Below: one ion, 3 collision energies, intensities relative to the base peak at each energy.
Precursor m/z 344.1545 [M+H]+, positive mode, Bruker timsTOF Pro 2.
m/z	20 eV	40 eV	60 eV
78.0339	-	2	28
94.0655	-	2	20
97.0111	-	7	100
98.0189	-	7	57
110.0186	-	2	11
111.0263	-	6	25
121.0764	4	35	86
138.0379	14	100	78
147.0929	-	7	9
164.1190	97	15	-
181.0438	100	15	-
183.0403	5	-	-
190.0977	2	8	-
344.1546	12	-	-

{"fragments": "181.0438 C8H9N2OS+, 164.1190 C9H14N3+, 138.0379 C7H8NS+, 121.0764 C7H9N2+, 110.0186 C6H6S+, 78.0339 C5H4N+", "formula": "C17H21N5OS", "smiles": "O=C(NCc1nc(C2CC2)cs1)N1CCN(c2ccccn2)CC1", "name": "N-[(4-cyclopropyl-1,3-thiazol-2-yl)methyl]-4-(pyridin-2-yl)piperazine-1-carboxamide"}
